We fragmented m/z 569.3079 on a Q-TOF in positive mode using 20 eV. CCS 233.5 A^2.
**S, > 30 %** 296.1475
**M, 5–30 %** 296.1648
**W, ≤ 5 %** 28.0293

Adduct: [2M+Na]+
Formula: C14H19N5O
Fragments: 296.1475 C14H19N5NaO+
Smiles: COCc1nc(C)cc(N(C)Cc2ccc(N)nc2)n1
